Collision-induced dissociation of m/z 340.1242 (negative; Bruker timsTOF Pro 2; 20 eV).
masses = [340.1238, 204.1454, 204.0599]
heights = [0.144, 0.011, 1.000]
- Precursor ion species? [M-H]-
- Chemical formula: C17H19N5OS
- Sum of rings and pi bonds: 11
- Annotated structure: Cc1ccc(Cc2nnc(NC(=O)NC3CCCC3C#N)s2)cc1
